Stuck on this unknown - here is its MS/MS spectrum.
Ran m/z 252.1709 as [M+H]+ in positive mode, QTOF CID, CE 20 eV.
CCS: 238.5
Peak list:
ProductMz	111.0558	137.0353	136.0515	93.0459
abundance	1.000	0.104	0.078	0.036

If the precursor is [M+H]+, then M = 252.1709 - 1.0073 = 251.1636 Da.
Candidates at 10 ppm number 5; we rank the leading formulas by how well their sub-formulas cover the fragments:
C13H21N3O2 +1.0 ppm, 100%
C11H26NO3P -5.6 ppm, 100%
C10H22FN3O3 -3.6 ppm, 18%
C8H22ClN7 +4.4 ppm, 18%
C12H26ClNO2 -6.3 ppm, 18%
Candidate C13H21N3O2 preferred (+1.0 ppm, RDBE 5); candidates such as C11H26NO3P achieve the same coverage only with more heteroatom kinds.
Proposed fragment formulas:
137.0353 C6H5N2O2+, loss of C7H17N
136.0515 C6H6N3O+, loss of C7H16O
111.0558 C5H7N2O+, loss of C8H15NO
93.0459 C5H5N2+, loss of C8H17NO2
Each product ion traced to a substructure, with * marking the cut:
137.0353 *Oc1ncccc1NC(*)=O
136.0515 *NC(=O)Nc1cccnc1*
111.0558 *Nc1cccnc1O*
93.0459 *Nc1cccnc1*
Note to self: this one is CC(C)Oc1ncccc1NC(=O)NC(C)(C)C, C13H21N3O2.
